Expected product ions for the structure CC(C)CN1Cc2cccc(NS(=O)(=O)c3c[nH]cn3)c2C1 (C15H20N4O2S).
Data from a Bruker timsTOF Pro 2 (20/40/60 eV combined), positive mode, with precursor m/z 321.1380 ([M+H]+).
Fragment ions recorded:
{321.139   1.000; 133.077   0.438; 147.092   0.198; 190.147   0.137; 120.081   0.127; 119.074   0.096; 132.072   0.077; 118.066   0.072}
